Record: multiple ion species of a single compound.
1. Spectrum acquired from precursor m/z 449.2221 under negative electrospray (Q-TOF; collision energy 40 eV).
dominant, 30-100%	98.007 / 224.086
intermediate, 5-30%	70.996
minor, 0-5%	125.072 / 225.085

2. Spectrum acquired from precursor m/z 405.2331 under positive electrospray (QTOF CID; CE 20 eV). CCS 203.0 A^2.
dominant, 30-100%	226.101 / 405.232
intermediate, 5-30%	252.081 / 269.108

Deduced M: 404.2239 from 449.2221 as [M+HCOO]-, 404.2258 from 405.2331 as [M+H]+.
{"formula": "C21H32N4O2S", "fragments": "from the [M+H]+ precursor, 226.101 C10H16N3OS+", "smiles": "Cc1ncsc1C(=O)NC1CCN(C(=O)NC2CCC3CCCCC3C2)CC1"}
